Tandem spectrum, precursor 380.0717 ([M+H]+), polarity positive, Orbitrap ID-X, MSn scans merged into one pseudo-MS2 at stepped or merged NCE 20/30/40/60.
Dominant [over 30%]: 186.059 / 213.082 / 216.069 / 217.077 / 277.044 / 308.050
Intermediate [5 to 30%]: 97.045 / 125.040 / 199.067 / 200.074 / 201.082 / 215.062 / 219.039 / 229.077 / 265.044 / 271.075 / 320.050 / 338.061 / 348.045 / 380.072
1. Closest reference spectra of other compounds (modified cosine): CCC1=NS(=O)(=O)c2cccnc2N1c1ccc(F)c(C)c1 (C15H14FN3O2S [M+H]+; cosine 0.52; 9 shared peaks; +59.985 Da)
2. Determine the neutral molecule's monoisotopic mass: 379.0638
3. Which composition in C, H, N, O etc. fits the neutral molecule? C16H14FN3O5S
4. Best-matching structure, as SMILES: COC(=O)CN1C(=O)N(c2ccc(C)c(F)c2)c2ncccc2S1(=O)=O
